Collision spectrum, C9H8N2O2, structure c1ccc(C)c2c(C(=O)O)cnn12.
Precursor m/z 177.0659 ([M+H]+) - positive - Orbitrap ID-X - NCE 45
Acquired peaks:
abundant (over 30%)	79.0538 / 86.0031 / 104.0491 / 106.0647 / 110.0596 / 131.0600 [C8H7N2+] / 132.0678 [C8H8N2+] / 133.0756 [C8H9N2+]
less abundant (5 to 30%)	65.0382 / 92.0491 / 95.0487 / 96.0440 / 118.0522 [C7H6N2+] / 122.0596 / 159.0549 [C9H7N2O+] / 177.0656 [C9H9N2O2+]
